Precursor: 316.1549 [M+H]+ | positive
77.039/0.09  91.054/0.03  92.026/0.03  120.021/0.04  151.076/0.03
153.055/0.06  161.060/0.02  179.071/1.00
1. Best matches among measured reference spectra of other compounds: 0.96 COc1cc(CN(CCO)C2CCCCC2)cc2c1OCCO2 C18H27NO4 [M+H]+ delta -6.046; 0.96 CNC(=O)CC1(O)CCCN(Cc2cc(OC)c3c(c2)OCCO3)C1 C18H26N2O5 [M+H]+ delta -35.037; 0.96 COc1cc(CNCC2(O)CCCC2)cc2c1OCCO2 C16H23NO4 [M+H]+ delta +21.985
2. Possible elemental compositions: C18H21NO4 (+1.8 ppm), C10H25N3O6S (+3.9 ppm), C11H18FN7O3 (+6.7 ppm); 35 CHNOPSFCl formulas within 10 ppm
3. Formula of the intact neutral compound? C18H21NO4
4. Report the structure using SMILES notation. COc1cc(CNCc2ccccc2CO)cc2c1OCCO2
5. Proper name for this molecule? [2-({[(8-methoxy-2,3-dihydro-1,4-benzodioxin-6-yl)methyl]amino}methyl)phenyl]methanol
6. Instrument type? Bruker timsTOF Pro 2
7. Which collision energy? 20/40/60 eV combined
8. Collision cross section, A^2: 178.6
